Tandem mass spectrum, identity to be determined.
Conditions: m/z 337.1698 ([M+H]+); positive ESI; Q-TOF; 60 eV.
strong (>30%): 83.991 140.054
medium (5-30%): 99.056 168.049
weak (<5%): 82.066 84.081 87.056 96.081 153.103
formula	C16H24N4O2S
smiles	CC(C)(C)c1ncc(C(=O)N2CCCC(N3CCNC3=O)C2)s1
